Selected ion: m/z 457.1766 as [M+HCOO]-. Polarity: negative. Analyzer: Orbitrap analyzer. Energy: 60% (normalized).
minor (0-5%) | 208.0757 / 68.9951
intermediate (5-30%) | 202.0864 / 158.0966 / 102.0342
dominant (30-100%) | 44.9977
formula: C26H24N2O3
smiles: O=C1OC2(CCN(C(=O)NC(c3ccccc3)c3ccccc3)CC2)c2ccccc21
